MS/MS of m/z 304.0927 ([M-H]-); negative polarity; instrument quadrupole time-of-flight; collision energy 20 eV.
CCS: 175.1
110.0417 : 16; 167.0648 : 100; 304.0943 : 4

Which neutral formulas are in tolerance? C15H16FN3OS (+0.5 ppm), C10H19F3NO4P (-1.3 ppm), C14H15N3O5 (-3.9 ppm); 46 CHNOPSFCl formulas within 10 ppm
MolecularFormula: C15H16FN3OS
Interpret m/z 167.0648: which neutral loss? C7H4FNO
IHD? 9
Any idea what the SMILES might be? CC1CCc2nc(NC(=O)Nc3ccccc3F)sc2C1
